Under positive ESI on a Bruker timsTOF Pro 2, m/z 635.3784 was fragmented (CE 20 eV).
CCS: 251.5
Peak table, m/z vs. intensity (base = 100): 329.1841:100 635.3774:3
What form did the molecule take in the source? [2M+Na]+. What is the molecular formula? C17H26N2O3. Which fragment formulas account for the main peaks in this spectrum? 329.1841 C17H26N2NaO3+.
